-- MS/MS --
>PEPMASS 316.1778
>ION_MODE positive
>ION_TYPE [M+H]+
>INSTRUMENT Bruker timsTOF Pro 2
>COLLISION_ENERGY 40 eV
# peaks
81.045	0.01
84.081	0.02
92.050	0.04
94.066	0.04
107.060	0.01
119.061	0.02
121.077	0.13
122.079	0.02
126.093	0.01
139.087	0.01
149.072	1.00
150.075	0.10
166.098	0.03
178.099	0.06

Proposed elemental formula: C16H21N5O2
Output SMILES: CN(C)c1ccncc1C(=O)NCC1CCOC1c1cn[nH]c1
